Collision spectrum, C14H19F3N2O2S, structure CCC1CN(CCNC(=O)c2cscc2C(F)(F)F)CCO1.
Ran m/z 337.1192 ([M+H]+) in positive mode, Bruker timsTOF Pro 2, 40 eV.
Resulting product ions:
strong (>30%): 135.986 155.992 202.014 [C8H6F2NOS+] 222.020 [C8H7F3NOS+]
medium (5-30%): 178.978 [C6H2F3OS+] 182.008
weak (<5%): 116.108 [C6H14NO+] 142.123 [C8H16NO+]
